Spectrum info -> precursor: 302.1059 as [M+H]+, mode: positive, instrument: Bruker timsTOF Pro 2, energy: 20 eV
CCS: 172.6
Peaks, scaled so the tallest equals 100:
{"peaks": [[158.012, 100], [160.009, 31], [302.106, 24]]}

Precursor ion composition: C16H17ClN3O+. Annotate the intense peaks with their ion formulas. 158.012 C5H5ClN3O+. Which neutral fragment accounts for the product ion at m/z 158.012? C11H12. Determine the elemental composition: C16H16ClN3O. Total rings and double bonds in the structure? 10. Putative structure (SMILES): Cc1ccc(C2=CCN(c3cn[nH]c(=O)c3Cl)CC2)cc1. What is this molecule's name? 4-chloro-5-[4-(4-methylphenyl)-1,2,3,6-tetrahydropyridin-1-yl]-2,3-dihydropyridazin-3-one.
